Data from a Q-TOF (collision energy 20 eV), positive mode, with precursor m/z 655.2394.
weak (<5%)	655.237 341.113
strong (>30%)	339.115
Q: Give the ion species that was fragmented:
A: [2M+Na]+
Q: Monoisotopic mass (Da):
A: 316.1245
Q: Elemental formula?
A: C17H20N2O2S
